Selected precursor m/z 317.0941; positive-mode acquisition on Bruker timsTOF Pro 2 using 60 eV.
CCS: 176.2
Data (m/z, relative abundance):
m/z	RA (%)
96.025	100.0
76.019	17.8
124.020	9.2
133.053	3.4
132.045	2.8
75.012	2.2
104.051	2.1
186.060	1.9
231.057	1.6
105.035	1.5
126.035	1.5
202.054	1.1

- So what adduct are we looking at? [M+H]+
- Neutral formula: C16H13FN2O4
- Predicted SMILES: N1(C(=O)c2cncc(F)c2)CCOc2c(C(=O)OC)cccc21
